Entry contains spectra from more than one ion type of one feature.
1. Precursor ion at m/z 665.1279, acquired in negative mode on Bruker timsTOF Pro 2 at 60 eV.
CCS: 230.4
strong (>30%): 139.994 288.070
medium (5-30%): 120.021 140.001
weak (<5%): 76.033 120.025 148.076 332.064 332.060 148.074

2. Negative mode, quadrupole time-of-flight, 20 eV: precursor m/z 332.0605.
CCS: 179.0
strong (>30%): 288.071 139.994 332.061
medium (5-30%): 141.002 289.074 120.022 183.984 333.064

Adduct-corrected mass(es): 333.0676 from 665.1279 as [2M-H]-; 333.0678 from 332.0605 as [M-H]-.
1. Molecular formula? C16H15NO5S
2. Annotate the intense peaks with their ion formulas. from the [M-H]- precursor, 288.071 C15H14NO3S-, 141.002 C6H5O2S-, 139.994 C6H4O2S-, 120.022 C7H4O2-
3. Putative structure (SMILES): COc1ccc2c(c1)CCN2S(=O)(=O)c1ccc(C(=O)O)cc1
